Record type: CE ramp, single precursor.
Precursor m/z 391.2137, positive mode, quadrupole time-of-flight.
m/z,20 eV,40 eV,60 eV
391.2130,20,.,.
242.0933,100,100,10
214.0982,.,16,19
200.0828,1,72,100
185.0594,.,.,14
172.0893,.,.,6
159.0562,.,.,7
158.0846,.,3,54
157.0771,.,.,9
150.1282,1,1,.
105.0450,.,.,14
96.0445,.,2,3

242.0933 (C13H12N3O2+) is most intense at low collision energy but is overtaken by 200.0828 (C11H10N3O+) at high collision energy.
Question: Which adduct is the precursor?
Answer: [M+H]+
Question: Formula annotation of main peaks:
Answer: 242.0933 C13H12N3O2+; 214.0982 C12H12N3O+; 200.0828 C11H10N3O+; 105.0450 C6H5N2+
Question: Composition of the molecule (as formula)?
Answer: C23H26N4O2
Question: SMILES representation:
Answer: Cc1nc(-c2cccnc2)[nH]c(=O)c1CCC(=O)N(C)c1ccc(C(C)C)cc1
Question: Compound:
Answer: N-methyl-3-[4-methyl-6-oxo-2-(pyridin-3-yl)-1,6-dihydropyrimidin-5-yl]-N-[4-(propan-2-yl)phenyl]propanamide
